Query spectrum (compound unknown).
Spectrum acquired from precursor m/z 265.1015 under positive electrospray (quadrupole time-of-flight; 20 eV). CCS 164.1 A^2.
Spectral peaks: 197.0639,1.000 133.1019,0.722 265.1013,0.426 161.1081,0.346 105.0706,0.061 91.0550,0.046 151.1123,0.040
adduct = [M+H]+
formula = C13H16N2O2S
smiles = CC(C)(C)c1ccc(S(=O)(=O)n2ccnc2)cc1
